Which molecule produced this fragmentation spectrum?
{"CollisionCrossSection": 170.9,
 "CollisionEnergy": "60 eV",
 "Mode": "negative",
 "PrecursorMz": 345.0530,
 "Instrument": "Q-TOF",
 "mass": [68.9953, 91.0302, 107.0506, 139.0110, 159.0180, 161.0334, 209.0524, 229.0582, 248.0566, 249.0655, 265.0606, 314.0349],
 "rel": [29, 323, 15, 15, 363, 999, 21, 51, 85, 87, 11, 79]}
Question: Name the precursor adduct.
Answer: [M-H]-
Question: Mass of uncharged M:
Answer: 346.0599
Question: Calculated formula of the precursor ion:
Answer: C14H12F3N2O3S-
Question: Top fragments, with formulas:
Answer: 314.0349 C13H9F3N2O2S-; 161.0334 C6H4F3N2-; 159.0180 C6H2F3N2-; 91.0302 C5H3N2-
Question: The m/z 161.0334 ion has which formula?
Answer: C6H4F3N2-
Question: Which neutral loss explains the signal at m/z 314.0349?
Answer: CH3O
Question: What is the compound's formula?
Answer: C14H13F3N2O3S
Question: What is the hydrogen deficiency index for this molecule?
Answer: 8
Question: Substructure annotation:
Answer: methoxy, aniline nitrogen, sulfonamide, benzene ring, pyridine, trifluoromethyl
Question: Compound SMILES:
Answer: N(c1cccc(C(F)(F)F)n1)S(=O)(=O)c1cccc(COC)c1
